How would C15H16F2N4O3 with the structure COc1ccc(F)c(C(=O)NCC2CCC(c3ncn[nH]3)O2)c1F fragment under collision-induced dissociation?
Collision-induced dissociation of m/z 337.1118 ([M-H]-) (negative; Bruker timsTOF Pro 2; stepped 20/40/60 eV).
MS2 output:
193.073|100% (C8H9N4O2-)
143.031|40% (C7H5F2O-)
337.112|37% (C15H15F2N4O3-)
128.007|19%
123.024|15%
108.056|10% (C5H6N3-)
108.001|5%
CCS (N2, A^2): 169.9
